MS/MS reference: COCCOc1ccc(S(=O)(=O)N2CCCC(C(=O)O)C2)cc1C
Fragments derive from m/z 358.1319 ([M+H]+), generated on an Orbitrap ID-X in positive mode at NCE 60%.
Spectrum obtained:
| m/z | rel. int. | ion |
|---|---|---|
| 56.0492 | 5 | C3H6N+ |
| 59.0489 | 100 | C3H7O+ |
| 77.0383 | 3 | C6H5+ |
| 79.0539 | 42 | C6H7+ |
| 82.0648 | 5 | C5H8N+ |
| 84.0804 | 15 | C5H10N+ |
| 91.0539 | 22 | C7H7+ |
| 95.0488 | 10 | C6H7O+ |
| 105.0695 | 19 | C8H9+ |
| 107.0488 | 27 | C7H7O+ |
| 107.0852 | 7 | C8H11+ |
| 109.0645 | 9 | C7H9O+ |
| 122.0722 | 3 | C8H10O+ |
| 137.0594 | 11 |  |
| 150.0672 | 7 | C9H10O2+ |
